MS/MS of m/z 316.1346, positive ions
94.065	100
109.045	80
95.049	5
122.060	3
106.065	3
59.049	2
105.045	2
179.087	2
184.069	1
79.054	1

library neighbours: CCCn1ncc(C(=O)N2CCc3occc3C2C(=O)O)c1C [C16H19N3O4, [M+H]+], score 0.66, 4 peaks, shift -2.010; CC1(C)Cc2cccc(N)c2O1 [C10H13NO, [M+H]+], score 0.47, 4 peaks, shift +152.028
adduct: [M+H]+
candidate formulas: C18H18FNO3 (+0.8 ppm), C15H23Cl2N3 (+1.3 ppm), C14H17N7S (+2.2 ppm), C12H24Cl2FN3O (-2.3 ppm), C13H19ClFN5O (+3.5 ppm); 22 CHNOPSFCl formulas within 5 ppm
formula: C18H18FNO3
groups: amide, benzene ring, aryl fluoride
smiles: O=C(Cc1ccc(F)cc1)Nc1cccc(C2OCCCO2)c1
instrument: Orbitrap ID-X
collision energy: 60% (normalized)
